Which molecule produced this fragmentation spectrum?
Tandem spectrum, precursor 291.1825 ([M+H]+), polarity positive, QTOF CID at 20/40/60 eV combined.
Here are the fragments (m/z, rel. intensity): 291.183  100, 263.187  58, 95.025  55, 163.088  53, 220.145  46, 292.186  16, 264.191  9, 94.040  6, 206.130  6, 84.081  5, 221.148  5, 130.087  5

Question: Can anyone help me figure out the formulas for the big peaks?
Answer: 263.187 C14H23N4O+, 220.145 C12H18N3O+, 206.130 C11H16N3O+, 163.088 C9H11N2O+, 95.025 C4H3N2O+, 94.040 C4H4N3+, 84.081 C5H10N+
Question: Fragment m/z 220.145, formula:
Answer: C12H18N3O+
Question: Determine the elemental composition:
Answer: C15H22N4O2
Question: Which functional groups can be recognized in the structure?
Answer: amide; lactam; pyrazole
Question: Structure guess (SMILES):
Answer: CC1C(=O)NCCCN1C(=O)c1ccn(C2CCCC2)n1
